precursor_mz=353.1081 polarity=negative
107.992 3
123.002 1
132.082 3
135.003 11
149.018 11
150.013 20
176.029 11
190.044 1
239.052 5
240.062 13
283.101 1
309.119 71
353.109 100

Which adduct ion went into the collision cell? [M-H]-
Enter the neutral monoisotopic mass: 354.1150
Which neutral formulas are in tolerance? C16H12F2N8 (+0.2 ppm), C18H18N4O2S (+0.9 ppm), C15H20Cl2N6 (+7.7 ppm), C18H23FO2S2 (+8.5 ppm); 95 CHNOPSFCl formulas within 10 ppm
Identify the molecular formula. C18H18N4O2S
Which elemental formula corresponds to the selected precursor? C18H17N4O2S-
Which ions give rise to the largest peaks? 309.119 C17H17N4S-; 150.013 C6H4N3S-; 135.003 C6H3N2S-
Neutral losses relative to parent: CO2 (carbon dioxide) to 309.119
Please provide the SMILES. O=C(O)c1ccccc1CN1CCN(c2ncnc3sccc23)CC1
Assigned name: 2-[(4-{thieno[2,3-d]pyrimidin-4-yl}piperazin-1-yl)methyl]benzoic acid
Which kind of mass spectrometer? Bruker timsTOF Pro 2
Collision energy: stepped 20/40/60 eV
CCS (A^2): 188.2
